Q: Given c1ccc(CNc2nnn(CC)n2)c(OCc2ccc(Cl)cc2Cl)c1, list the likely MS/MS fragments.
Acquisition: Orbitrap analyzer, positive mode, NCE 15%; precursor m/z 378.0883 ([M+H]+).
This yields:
mz,abundance
114.0772,0.09
126.0772,0.06
158.9762,0.45
265.0181,1.00
272.0467,0.09
378.0883,0.10
